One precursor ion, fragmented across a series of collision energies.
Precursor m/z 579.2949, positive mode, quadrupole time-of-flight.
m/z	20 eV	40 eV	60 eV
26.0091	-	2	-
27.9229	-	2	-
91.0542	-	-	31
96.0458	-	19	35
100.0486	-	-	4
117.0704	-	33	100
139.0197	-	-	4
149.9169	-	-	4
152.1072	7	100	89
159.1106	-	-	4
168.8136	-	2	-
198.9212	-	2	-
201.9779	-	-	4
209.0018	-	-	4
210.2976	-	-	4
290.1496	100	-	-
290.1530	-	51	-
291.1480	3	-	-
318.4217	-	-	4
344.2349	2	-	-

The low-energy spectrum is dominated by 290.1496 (C15H20N3O3+), the high-energy spectrum by 117.0704 (C9H9+).
{"adduct": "[2M+H]+", "fragments": "290.1496 C15H20N3O3+, 152.1072 C9H14NO+, 117.0704 C9H9+, 96.0458 C5H6NO+, 91.0542 C7H7+", "formula": "C15H19N3O3", "smiles": "Cc1cc(CNC(=O)NC(CO)Cc2ccccc2)on1"}
